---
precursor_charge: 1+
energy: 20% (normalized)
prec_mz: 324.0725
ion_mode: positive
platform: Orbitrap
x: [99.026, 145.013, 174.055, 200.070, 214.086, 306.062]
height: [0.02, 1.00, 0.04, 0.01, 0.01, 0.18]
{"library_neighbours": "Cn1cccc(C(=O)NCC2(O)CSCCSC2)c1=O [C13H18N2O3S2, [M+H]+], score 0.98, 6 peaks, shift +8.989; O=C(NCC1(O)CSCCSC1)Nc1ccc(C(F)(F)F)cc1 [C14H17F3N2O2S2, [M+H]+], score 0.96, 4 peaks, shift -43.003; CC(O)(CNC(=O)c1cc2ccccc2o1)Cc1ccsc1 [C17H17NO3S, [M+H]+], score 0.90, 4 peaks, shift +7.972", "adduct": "[M+H]+", "formula": "C15H17NO3S2", "fragments": "306.062 C15H16NO2S2+, 174.055 C10H8NO2+, 145.013 C6H9S2+", "name": "N-[(6-Hydroxy-1,4-dithiepan-6-yl)methyl]-1-benzofuran-2-carboxamide", "smiles": "O=C(NCC1(O)CSCCSC1)c1cc2ccccc2o1"}
